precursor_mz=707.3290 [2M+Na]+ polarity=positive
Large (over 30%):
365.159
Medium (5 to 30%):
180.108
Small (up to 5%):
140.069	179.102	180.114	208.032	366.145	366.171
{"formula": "C18H22N4O3", "smiles": "CN(C)C(=O)N1CCN(C(=O)Cc2cc(-c3ccccc3)on2)CC1", "instrument": "Bruker timsTOF Pro 2", "collision_energy": "60 eV", "ccs": "254.3"}
